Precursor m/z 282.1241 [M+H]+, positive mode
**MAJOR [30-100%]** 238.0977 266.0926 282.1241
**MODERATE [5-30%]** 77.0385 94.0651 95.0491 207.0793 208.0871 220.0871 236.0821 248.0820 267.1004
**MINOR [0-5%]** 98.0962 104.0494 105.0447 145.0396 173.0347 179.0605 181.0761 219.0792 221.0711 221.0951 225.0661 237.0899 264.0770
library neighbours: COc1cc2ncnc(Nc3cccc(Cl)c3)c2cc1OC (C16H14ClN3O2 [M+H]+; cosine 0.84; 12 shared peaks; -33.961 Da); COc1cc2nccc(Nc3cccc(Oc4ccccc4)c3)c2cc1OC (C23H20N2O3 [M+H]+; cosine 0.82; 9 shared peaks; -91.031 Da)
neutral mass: 281.1164
formula: C16H15N3O2
fragments: 267.1004 C15H13N3O2+; 266.0926 C15H12N3O2+; 248.0820 C15H10N3O+; 238.0977 C14H12N3O+; 236.0821 C14H10N3O+; 208.0871 C13H10N3+; 94.0651 C6H8N+; 77.0385 C6H5+
groups: methoxy, aniline nitrogen, benzene ring, pyrimidine
name: 6,7-dimethoxy-N-phenylquinazolin-4-amine
smiles: COc1cc2ncnc(Nc3ccccc3)c2cc1OC
instrument: Orbitrap ID-X, MSn scans merged into one pseudo-MS2
collision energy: merged NCE 20/40/45/60
